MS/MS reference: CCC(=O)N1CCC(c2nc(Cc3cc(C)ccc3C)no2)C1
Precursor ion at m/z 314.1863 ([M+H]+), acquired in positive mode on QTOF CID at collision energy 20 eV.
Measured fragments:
98.061 10
119.087 56
161.108 47
173.108 7
258.161 82
296.176 4
314.187 100
